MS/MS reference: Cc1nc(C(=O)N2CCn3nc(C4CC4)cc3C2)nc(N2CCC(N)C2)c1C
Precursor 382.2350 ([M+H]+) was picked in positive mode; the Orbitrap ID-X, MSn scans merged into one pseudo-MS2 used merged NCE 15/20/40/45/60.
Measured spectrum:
70.065 | 9 / 81.045 | 6 / 106.052 | 13 / 109.076 | 6 / 117.057 | 3 / 121.076 | 10 / 122.071 | 5 / 133.076 | 2 / 136.087 | 8 / 163.098 | 100 / 174.103 | 7 / 176.106 | 2 / 191.129 | 29 / 193.145 | 2 / 262.166 | 3 / 382.234 | 75.
